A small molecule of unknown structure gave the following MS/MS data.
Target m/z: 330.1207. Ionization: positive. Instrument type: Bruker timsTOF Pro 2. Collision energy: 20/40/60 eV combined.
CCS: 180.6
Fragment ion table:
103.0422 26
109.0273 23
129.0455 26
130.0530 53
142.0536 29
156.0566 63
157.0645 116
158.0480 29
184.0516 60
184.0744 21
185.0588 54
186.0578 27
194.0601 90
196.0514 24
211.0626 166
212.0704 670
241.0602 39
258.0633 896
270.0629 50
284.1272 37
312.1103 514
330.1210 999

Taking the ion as [M+H]+, the neutral mass is 330.1207 - 1.0073 = 329.1134 Da.
10 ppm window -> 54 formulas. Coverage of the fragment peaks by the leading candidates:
C15H15N5O4 +3.1 ppm, 99%
C10H16ClN9O2 +5.7 ppm, 92%
C10H15F4N5O3 +7.1 ppm, 93%
Preferred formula C15H15N5O4 -- +3.1 ppm, RDBE 11, strongest fragment support.
Explained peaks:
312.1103 C15H14N5O3+, loss of water (H2O)
284.1272 C15H16N4O2+, loss of a nitro radical (NO2)
270.0629 C12H8N5O3+, loss of C3H8O
258.0633 C11H8N5O3+, loss of C4H8O
211.0626 C11H7N4O+, loss of C4H9NO3
Bond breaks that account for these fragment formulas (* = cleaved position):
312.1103 *C(CC)Cn1cnc2c(cnn2-c2ccc([N+](=O)[O-])cc2)c1=O
284.1272 *c1ccc(-n2ncc3c(=O)n(CC(O)CC)cnc32)cc1
270.0629 *Cn1cnc2c(cnn2-c2ccc([N+](=O)[O-])cc2)c1=O
258.0633 *n1cnc2c(cnn2-c2ccc([N+](=O)[O-])cc2)c1=O
Identification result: 5-(2-hydroxybutyl)-1-(4-nitrophenyl)-1H,4H,5H-pyrazolo[3,4-d]pyrimidin-4-one (C15H15N5O4) with SMILES CCC(O)Cn1cnc2c(cnn2-c2ccc([N+](=O)[O-])cc2)c1=O.
